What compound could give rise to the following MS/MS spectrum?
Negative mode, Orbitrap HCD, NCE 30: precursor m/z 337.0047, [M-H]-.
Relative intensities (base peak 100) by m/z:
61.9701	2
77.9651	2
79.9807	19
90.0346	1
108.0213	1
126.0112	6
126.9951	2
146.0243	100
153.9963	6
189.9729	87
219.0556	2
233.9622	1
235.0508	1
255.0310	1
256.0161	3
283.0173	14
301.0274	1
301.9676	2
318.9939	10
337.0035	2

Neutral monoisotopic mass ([M-H]-): 337.0047 + 1.0073 = 338.0120 Da
Mass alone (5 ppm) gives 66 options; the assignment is C14H11ClN2O4S, error -2.5 ppm, RDBE 10.
Main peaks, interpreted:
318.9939 C14H8ClN2O3S-, loss of water (H2O)
283.0173 C14H7N2O3S-, loss of ClH3O
189.9729 C6H5ClNO2S-, loss of C8H5NO2
146.0243 C8H4NO2-, loss of C6H6ClNO2S
79.9807 H2NO2S-, loss of C14H8ClNO2
Assign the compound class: Isoindoles and derivatives / Isoindolines
Best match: chlorthalidone (C14H11ClN2O4S), SMILES NS(=O)(=O)c1cc(C2(O)NC(=O)c3ccccc32)ccc1Cl
Isomers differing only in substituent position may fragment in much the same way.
